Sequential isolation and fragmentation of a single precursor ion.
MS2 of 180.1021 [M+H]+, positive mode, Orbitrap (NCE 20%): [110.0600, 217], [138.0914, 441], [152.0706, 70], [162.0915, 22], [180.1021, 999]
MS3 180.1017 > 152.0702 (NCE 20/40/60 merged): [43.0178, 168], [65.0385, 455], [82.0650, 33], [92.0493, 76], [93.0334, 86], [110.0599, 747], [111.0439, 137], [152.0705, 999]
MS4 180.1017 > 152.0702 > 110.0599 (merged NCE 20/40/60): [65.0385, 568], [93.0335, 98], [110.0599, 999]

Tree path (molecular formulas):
C10H14NO2+ -(C2H4)-> C8H10NO2+ -(C2H2O)-> C6H8NO+
Elemental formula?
C10H13NO2
What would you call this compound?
phenacetin
Predicted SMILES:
CCOc1ccc(NC(C)=O)cc1
